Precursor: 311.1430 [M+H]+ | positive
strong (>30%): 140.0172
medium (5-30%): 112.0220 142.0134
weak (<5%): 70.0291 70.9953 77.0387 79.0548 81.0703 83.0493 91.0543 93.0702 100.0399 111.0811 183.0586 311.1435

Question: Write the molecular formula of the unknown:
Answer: C15H22N2O3S
Question: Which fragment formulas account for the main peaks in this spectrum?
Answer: 140.0172 C6H6NOS+; 112.0220 C5H6NS+; 81.0703 C6H9+
Question: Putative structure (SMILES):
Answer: Cc1nc(C)c(C(=O)N2CCOCC3(CCOCC3)C2)s1
Question: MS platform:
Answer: Bruker timsTOF Pro 2
Question: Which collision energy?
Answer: 40 eV
Question: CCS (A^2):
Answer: 173.3
